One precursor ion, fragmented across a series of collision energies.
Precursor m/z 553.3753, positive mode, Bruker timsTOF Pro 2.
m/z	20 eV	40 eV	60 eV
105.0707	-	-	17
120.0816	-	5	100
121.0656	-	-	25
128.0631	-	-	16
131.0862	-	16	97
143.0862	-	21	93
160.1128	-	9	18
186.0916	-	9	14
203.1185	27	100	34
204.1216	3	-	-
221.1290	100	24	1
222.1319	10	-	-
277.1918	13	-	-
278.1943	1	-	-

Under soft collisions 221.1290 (C12H17N2O2+) leads; under hard collisions 120.0816 (C8H10N+) leads.
Q: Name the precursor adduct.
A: [2M+H]+
Q: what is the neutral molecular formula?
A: C16H24N2O2
Q: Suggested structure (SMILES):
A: C=CCNC(=O)NCc1cccc(COC(C)(C)C)c1
